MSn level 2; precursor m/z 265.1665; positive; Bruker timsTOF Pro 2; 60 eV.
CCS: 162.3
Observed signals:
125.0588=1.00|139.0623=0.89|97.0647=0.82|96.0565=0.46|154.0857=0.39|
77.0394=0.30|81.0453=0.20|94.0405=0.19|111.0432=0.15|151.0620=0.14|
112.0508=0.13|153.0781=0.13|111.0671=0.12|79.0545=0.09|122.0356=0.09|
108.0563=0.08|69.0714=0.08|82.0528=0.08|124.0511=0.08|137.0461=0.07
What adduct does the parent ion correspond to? [M+H]+. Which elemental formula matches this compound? C13H20N4O2. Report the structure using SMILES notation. COc1ncnc(N(C)C)c1NC(=O)C1CC1(C)C. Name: (1S)-N-[4-(dimethylamino)-6-methoxypyrimidin-5-yl]-2,2-dimethylcyclopropane-1-carboxamide.
